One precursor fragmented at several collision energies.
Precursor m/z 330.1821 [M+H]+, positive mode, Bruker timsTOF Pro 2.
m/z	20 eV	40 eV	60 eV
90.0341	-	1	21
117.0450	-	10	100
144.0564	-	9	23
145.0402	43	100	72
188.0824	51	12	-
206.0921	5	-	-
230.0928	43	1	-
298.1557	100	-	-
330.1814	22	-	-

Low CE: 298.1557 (C17H20N3O2+) most intense. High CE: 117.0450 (C7H5N2+) most intense.
{"fragments": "298.1557 C17H20N3O2+; 230.0928 C12H12N3O2+; 188.0824 C10H10N3O+; 145.0402 C8H5N2O+; 144.0564 C8H6N3+; 117.0450 C7H5N2+", "formula": "C18H23N3O3", "smiles": "[nH]1cnc2c(C(=O)N3CCOCC3C3CCCC3OC)cccc12", "name": "4-[3-(2-methoxycyclopentyl)morpholine-4-carbonyl]-1H-1,3-benzodiazole"}
